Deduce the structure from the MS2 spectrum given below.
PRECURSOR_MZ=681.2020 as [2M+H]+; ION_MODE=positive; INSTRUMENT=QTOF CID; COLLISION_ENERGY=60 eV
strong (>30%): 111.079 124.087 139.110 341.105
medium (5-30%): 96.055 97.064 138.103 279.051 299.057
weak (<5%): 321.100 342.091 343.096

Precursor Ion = C30H31F6N8S2+
Fragments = 341.105 C15H16F3N4S+, 299.057 C12H10F3N4S+, 124.087 C6H10N3+
Formula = C15H15F3N4S
Rdbe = 9
Smiles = CCCn1c(C)nnc1CSc1ccc(C#N)c(C(F)(F)F)c1
Name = 4-{[(5-methyl-4-propyl-4H-1,2,4-triazol-3-yl)methyl]sulfanyl}-2-(trifluoromethyl)benzonitrile
